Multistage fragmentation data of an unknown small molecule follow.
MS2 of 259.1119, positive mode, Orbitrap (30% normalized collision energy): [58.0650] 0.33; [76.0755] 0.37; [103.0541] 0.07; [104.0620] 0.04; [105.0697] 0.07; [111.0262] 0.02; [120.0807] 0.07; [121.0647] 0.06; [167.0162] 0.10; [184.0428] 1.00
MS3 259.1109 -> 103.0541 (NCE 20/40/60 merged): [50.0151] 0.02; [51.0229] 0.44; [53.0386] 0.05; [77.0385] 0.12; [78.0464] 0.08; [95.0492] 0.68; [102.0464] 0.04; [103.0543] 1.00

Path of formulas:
C11H19N2O3S+ -(C3H12N2O3S)-> C8H7+
1. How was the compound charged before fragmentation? [M+H]+
2. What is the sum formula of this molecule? C11H18N2O3S
3. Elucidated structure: NS(=O)(=O)c1cccc(C(C)NCC(C)O)c1
4. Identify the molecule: 3-[1-(2-hydroxypropylamino)ethyl]benzenesulfonamide
